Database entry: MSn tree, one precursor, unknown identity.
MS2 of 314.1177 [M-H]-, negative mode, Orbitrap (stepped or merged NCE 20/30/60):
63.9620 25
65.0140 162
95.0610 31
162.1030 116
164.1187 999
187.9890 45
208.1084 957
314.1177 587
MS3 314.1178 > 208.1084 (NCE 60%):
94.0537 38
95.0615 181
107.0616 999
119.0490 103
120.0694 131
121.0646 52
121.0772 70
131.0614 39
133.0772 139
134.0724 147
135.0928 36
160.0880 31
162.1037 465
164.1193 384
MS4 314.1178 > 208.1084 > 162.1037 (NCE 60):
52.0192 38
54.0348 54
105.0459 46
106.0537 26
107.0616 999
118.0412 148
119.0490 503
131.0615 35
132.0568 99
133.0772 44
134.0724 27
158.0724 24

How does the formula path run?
C13H20N3O4S- -(C3H6O2S)-> C10H14N3O2- -(CH2O2)-> C9H12N3-
What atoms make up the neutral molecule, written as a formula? C13H21N3O4S
Any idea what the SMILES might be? [nH]1c(C2CCCN(S(=O)(=O)CCC)C2)nc(C(=O)O)c1C
